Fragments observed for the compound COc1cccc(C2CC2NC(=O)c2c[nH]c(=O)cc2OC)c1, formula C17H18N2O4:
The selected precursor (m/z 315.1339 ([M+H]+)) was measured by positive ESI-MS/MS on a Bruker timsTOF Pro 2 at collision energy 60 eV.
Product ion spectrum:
- m (5-30%): 77.002 [C5HO+] 84.044 [C4H6NO+] 94.029 [C5H4NO+] 96.045 [C5H6NO+] 109.028 [C6H5O2+] 120.008 [C6H2NO2+] 121.065 [C8H9O+] 125.023 131.049 [C9H7O+] 132.057 [C9H8O+]
- s (>30%): 91.054 [C7H7+] 92.997 [C5HO2+] 108.045 [C6H6NO+] 115.054 [C9H7+] 124.040 [C6H6NO2+] 152.035 [C7H6NO3+]
CCS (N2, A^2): 166.2
